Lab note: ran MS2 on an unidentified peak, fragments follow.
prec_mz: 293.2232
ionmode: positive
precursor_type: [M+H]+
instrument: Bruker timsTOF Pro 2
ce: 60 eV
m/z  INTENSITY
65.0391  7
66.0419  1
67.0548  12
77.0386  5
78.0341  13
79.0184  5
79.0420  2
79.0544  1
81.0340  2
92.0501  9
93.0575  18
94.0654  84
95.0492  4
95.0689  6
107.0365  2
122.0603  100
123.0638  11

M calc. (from [M+H]+): 293.2232 - 1.0073 = 292.2159 Da
A 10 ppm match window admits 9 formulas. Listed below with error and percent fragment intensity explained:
C17H28N2O2 +2.9 ppm, 93%
C12H29ClN6 +5.8 ppm, 38%
C10H25FN8O +8.2 ppm, 15%
C12H26F2N6 -9.5 ppm, 11%
Fragments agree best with C17H28N2O2, which has 5 rings plus double bonds and a +2.9 ppm error.
Product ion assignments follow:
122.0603 C7H8NO+, loss of C10H21NO
94.0654 C6H8N+, loss of C11H21NO2
93.0575 C6H7N+, loss of C11H22NO2
92.0501 C6H6N+, loss of C11H23NO2
79.0184 C5H3O+, loss of C12H26N2O
78.0341 C5H4N+, loss of C12H25NO2
77.0386 C6H5+, loss of C11H24N2O2
67.0548 C5H7+, loss of C12H22N2O2
65.0391 C5H5+, loss of C12H24N2O2
For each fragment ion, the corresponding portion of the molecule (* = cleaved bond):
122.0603 *Cc1ccc(OC)nc1
94.0654 *Cc1ccc(*)nc1
93.0575 *Cc1ccc(*)nc1
92.0501 *Cc1ccc(*)nc1
This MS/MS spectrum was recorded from COCCC1(CNCc2ccc(OC)nc2)CCCCC1, which has the formula C17H28N2O2.
